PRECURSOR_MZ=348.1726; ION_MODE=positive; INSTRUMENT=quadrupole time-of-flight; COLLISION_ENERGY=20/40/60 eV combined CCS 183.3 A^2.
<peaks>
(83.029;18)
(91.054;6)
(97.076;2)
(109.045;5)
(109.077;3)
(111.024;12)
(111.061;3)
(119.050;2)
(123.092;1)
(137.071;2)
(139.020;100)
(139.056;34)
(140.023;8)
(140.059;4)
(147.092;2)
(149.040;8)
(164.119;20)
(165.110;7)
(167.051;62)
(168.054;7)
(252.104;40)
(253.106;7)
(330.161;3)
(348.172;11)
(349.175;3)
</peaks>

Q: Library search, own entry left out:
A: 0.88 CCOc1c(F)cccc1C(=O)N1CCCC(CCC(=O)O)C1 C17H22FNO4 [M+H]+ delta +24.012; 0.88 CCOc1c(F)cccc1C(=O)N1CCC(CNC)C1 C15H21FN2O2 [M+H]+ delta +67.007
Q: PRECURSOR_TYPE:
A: [M+H]+
Q: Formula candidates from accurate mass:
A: C18H22FN3O3 (+2.3 ppm), C13H25N5O4S (+7.5 ppm), C15H23F6NO (-8.8 ppm); 51 CHNOPSFCl formulas within 10 ppm
Q: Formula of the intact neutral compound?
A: C18H22FN3O3
Q: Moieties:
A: amide; benzene ring; pyrazole; aryl fluoride
Q: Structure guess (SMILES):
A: CCOc1c(F)cccc1C(=O)NC1CCOC1c1cnn(C)c1C
